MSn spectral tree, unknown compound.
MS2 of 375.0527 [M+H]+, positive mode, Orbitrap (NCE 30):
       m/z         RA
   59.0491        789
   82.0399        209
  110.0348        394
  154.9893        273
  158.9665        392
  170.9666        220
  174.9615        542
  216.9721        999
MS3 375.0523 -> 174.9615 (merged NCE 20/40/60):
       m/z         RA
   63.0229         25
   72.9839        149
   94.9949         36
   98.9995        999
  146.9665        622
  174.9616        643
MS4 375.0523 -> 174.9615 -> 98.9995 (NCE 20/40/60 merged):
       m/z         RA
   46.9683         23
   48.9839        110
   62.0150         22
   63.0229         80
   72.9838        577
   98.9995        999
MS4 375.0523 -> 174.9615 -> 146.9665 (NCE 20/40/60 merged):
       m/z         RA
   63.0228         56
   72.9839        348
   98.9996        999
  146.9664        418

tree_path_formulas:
C13H16ClN4O5S+ -(C7H12N4O3)-> C6H4ClO2S+ -(CO2S)-> C5H4Cl+
C13H16ClN4O5S+ -(C7H12N4O3)-> C6H4ClO2S+ -(CO)-> C5H4ClOS+
- What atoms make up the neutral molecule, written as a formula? C13H15ClN4O5S
- Candidate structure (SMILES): COCCOc1ccc(Cl)cc1S(=O)(=O)NC(=O)c1cnnn1C
